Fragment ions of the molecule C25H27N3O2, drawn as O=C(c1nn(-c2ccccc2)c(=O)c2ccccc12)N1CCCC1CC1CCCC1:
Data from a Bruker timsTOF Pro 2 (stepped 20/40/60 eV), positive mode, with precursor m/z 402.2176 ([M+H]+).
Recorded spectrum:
big peaks at m/z 402.219 [C25H28N3O2+] 249.067 [C15H9N2O2+] 221.072 [C14H9N2O+].
mid-size peaks at m/z 278.094 [C16H12N3O2+] 266.093 [C15H12N3O2+] 130.031 [C8H4NO+] 93.034 [C6H5O+].
small peaks at m/z 267.080 205.077 [C14H9N2+] 193.076 [C13H9N2+] 192.069 [C13H8N2+] 129.046 [C8H5N2+] 95.086 [C7H11+] 81.071 [C6H9+].
Ion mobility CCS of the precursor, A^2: 197.9
